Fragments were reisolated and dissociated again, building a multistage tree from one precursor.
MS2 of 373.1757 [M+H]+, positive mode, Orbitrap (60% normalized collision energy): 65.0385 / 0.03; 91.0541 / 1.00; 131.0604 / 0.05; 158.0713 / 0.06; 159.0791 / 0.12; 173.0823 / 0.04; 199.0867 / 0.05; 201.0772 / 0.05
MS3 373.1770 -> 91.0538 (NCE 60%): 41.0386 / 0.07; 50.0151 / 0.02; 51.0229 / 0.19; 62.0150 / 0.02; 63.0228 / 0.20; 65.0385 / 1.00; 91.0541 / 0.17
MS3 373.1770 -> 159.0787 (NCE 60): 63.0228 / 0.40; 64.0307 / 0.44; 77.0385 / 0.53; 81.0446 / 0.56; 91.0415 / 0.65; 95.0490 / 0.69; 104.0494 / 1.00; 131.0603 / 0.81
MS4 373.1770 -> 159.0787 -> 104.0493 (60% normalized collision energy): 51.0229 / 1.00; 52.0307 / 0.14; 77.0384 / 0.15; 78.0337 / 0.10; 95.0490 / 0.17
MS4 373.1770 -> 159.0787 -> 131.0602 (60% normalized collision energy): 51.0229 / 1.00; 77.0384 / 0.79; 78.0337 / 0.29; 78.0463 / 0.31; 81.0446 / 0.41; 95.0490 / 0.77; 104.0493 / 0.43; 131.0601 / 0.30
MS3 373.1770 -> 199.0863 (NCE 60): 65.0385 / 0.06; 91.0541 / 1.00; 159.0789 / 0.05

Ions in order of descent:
C21H21N6O+ -(C14H14N6O)-> C7H7+
C21H21N6O+ -(C12H12N3O)-> C9H9N3+ -(CH2N)-> C8H7N2+
C21H21N6O+ -(C9H10N4)-> C12H11N2O+
1. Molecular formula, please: C21H20N6O
2. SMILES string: Cc1c(C(=O)NCc2ccc(-n3ccnc3)nc2)cnn1Cc1ccccc1
